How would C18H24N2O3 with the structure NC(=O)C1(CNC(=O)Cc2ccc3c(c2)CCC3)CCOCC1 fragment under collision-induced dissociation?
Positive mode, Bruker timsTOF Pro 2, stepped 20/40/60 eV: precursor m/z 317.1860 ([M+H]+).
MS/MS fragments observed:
strong (>30%): 131.086 272.165 300.160
medium (5-30%): 84.081 91.054 96.081 97.065 114.092 116.062 129.071 142.087 160.113 242.155
weak (<5%): 77.039 79.054 115.055 176.108
